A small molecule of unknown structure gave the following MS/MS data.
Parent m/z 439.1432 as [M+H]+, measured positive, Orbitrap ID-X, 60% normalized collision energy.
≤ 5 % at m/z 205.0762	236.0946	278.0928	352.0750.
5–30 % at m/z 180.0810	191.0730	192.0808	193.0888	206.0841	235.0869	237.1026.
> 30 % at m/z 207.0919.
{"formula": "C22H22N4O4S", "smiles": "O=C1Nc2ccc(CN3C(=O)CSC3=O)cc2C1=Cc1cc(CN2CCOCC2)c[nH]1"}
